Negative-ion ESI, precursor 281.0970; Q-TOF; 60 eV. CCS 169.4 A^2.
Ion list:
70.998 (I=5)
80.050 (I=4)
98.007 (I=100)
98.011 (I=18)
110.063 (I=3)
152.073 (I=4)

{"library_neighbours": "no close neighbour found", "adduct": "[M-H]-", "formula": "C13H18N2O3S", "precursor_ion": "C13H17N2O3S-", "smiles": "c1(CNC(=O)C2CCCC(C(=O)O)C2)nc(C)cs1"}
